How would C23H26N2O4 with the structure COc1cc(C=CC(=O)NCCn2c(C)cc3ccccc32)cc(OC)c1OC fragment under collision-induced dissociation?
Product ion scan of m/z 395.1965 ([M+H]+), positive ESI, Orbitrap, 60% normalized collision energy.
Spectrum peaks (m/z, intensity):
130.0414:10% C9H6O+
132.0570:9% C9H8O+
135.0441:10% C8H7O2+
147.0442:33% C9H7O2+
160.0520:11% C10H8O2+
161.0599:12% C10H9O2+
162.0677:41% C10H10O2+
163.0392:37% C9H7O3+
163.0754:8% C10H11O2+
175.0393:29% C10H7O3+
176.0471:12% C10H8O3+
177.0549:9% C10H9O3+
178.0628:47% C10H10O3+
190.0628:100% C11H10O3+
191.0342:28%
193.0863:58% C11H13O3+
203.0944:15% C12H13NO2+
205.0739:21% C11H11NO3+
206.0579:29% C11H10O4+
221.0814:35% C12H13O4+
